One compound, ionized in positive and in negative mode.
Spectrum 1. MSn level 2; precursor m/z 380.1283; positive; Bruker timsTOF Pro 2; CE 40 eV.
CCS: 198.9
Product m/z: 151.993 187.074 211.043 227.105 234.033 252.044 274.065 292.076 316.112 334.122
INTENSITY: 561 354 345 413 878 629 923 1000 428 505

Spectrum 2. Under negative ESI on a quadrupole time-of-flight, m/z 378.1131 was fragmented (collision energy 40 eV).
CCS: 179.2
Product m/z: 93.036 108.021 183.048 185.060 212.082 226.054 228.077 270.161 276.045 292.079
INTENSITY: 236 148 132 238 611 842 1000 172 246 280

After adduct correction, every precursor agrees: 379.1210 from 380.1283 as [M+H]+; 379.1204 from 378.1131 as [M-H]-.
{"formula": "C17H21N3O5S", "fragments": "from the [M+H]+ precursor, 334.122 C16H20N3O3S+; 292.076 C13H14N3O3S+; 274.065 C13H12N3O2S+; 252.044 C10H10N3O3S+; 234.033 C10H8N3O2S+", "smiles": "O=S(=O)(c1ccc(C(=O)Nc2ccn(C(C)(C)C(=O)O)n2)cc1)C(C)C", "name": "2-methyl-2-{3-[4-(propane-2-sulfonyl)benzamido]-1H-pyrazol-1-yl}propanoic acid"}
